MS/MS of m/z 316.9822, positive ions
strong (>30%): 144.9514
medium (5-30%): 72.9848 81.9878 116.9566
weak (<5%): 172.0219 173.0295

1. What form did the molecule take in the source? [M+H]+
2. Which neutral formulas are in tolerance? C11H9ClN2O3S2 (+1.9 ppm), C6H10Cl2N6OS2 (+4.6 ppm), C10H2F2N2O8 (-9.5 ppm), C7H10F5O2PS2 (-9.7 ppm); 87 CHNOPSFCl formulas within 10 ppm
3. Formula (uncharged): C11H9ClN2O3S2
4. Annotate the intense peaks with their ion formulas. 144.9514 C5H2ClOS+; 116.9566 C4H2ClS+; 81.9878 C4H2S+
5. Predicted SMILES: c1(S(N)(=O)=O)ccc(NC(=O)c2sccc2Cl)cc1
6. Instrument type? Bruker timsTOF Pro 2
7. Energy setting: 60 eV
8. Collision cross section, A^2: 170.9
